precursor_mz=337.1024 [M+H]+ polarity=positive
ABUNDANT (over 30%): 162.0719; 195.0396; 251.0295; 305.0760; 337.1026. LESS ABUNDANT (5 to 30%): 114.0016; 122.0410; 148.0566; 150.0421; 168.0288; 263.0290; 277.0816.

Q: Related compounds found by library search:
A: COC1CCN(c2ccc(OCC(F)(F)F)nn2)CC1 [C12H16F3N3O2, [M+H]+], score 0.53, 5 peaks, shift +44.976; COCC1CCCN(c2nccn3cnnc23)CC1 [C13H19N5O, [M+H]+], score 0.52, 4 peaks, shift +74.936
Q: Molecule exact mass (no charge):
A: 336.0944
Q: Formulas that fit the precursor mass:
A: C16H17FN2O3S (+2.2 ppm), C10H17ClF4N4O2 (-7.4 ppm), C12H19ClFN4O2P (+9.8 ppm); 94 CHNOPSFCl formulas within 10 ppm
Q: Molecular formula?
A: C16H17FN2O3S
Q: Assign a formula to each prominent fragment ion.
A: 305.0760 C15H14FN2O2S+; 251.0295 C11H8FN2O2S+; 195.0396 C9H8FN2S+
Q: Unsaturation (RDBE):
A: 9
Q: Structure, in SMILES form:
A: COC(C(=O)Nc1ccc(Oc2nc(C)cs2)c(F)c1)C1CC1
Q: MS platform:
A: Bruker timsTOF Pro 2
Q: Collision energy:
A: stepped 20/40/60 eV
Q: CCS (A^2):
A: 184.5
